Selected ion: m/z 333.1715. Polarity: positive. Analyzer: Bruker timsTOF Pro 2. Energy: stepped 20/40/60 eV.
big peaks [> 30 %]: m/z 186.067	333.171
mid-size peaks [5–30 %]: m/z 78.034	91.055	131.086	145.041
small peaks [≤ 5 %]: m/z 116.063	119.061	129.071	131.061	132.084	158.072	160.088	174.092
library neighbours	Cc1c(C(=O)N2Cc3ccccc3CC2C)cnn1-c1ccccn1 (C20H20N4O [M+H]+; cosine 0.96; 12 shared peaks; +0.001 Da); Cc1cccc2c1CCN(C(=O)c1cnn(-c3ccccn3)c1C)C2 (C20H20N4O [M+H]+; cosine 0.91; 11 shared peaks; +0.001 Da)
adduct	[M+H]+
candidate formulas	C14H25ClF4N2 (0.0 ppm), C20H20N4O (+1.5 ppm), C13H17FN10 (+6.2 ppm); 42 CHNOPSFCl formulas within 10 ppm
formula	C20H20N4O
diagnostic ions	91.055 = benzyl/tropylium
name	1-methyl-2-[5-methyl-1-(pyridin-2-yl)-1H-pyrazole-4-carbonyl]-1,2,3,4-tetrahydroisoquinoline
smiles	Cc1c(C(=O)N2CCc3ccccc3C2C)cnn1-c1ccccn1
